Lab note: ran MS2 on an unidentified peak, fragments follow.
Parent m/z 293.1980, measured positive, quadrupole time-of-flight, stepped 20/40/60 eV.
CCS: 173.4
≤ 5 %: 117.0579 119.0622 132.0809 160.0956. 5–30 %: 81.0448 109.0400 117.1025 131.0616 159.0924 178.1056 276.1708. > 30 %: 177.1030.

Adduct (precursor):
[M+H]+
Determine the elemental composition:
C15H24N4O2
Which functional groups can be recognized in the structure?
amide, pyrazole
Compound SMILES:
CC(C)N(CC(N)=O)C(=O)c1c[nH]nc1C1CCCCC1
